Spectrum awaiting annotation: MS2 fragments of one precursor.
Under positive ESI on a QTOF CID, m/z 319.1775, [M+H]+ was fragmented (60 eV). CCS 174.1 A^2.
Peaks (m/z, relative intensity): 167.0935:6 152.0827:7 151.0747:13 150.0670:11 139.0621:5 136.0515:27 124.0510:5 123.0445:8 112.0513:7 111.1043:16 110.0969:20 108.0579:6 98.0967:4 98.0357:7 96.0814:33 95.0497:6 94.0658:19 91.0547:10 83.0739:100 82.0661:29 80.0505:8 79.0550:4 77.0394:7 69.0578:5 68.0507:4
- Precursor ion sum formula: C16H23N4O3+
- Top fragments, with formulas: 136.0515 C6H6N3O+, 110.0969 C7H12N+, 96.0814 C6H10N+, 83.0739 C5H9N+, 82.0661 C5H8N+
- Ion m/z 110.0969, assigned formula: C7H12N+
- Chemical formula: C16H22N4O3
- Canonical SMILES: C(CN1CCCCC1c1nc(=O)[nH][nH]1)Oc1ccc(OC)cc1
